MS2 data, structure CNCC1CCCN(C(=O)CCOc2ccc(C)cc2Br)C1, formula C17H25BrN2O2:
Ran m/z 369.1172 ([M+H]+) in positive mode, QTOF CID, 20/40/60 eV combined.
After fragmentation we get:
ProductMz;relative abundance (%);Ion
92.063;3;C7H8+
96.081;3;C6H10N+
98.097;23;C6H12N+
120.058;2;C8H8O+
124.113;3;C8H14N+
129.140;3;C7H17N2+
134.037;4;
152.108;15;C9H14NO+
162.069;3;C10H10O2+
165.140;6;C10H17N2+
168.966;3;C7H6Br+
183.151;29;C10H19N2O+
198.976;7;C8H8BrO+
240.987;3;C10H10BrO2+
338.076;4;C16H21BrNO2+
369.118;100;C17H26BrN2O2+
Ion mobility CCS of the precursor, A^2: 173.4
